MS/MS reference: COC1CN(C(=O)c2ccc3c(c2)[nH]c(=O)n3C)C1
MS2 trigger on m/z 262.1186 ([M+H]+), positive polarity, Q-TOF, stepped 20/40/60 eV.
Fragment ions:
#mz  I  Annotation
175.051  100  C9H7N2O2+
262.120  41  C13H16N3O3+
147.056  39  C8H7N2O+
119.061  23  C7H7N2+
92.050  10
114.055  4  C5H8NO2+
